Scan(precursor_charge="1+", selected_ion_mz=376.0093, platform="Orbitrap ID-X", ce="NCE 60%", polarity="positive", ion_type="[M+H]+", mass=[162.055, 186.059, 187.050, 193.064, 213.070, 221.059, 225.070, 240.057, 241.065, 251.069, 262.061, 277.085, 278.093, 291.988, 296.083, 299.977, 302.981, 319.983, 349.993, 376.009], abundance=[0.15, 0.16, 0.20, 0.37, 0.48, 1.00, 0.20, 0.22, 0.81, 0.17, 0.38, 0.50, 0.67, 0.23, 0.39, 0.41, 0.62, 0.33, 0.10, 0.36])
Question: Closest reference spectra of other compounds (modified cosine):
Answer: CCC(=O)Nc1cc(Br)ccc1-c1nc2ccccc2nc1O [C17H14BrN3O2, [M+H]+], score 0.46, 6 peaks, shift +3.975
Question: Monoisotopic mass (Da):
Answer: 375.0019
Question: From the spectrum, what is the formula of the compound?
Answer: C16H11BrFN3O2
Question: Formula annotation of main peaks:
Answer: 299.977 C13H7BrN3O+; 296.083 C16H11FN3O2+; 278.093 C16H12N3O2+; 277.085 C16H11N3O2+; 262.061 C15H8N3O2+
Question: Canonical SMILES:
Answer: Fc1c(Br)cccc1Nc1ncnc2cc3c(cc12)OCCO3
